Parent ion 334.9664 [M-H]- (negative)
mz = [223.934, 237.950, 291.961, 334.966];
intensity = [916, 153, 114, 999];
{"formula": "C13H9BrN2O4", "name": "5-bromo-2-(2,6-dioxopiperidin-3-yl)isoindoline-1,3-dione", "smiles": "c12ccc(Br)cc1C(=O)N(C1CCC(=O)NC1=O)C2=O", "instrument": "Orbitrap ID-X", "collision_energy": "NCE 20"}
